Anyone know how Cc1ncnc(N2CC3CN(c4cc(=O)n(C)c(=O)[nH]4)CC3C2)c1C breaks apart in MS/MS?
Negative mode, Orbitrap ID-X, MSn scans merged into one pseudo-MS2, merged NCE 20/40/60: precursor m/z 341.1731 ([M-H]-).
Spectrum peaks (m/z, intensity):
41.9983 6 CNO-
79.0299 11 C4H3N2-
120.0567 7 C6H6N3-
122.0723 14 C6H8N3-
125.0356 22 C5H5N2O2-
162.1037 52 C9H12N3-
206.0934 9 C10H12N3O2-
341.1732 100 C17H21N6O2-
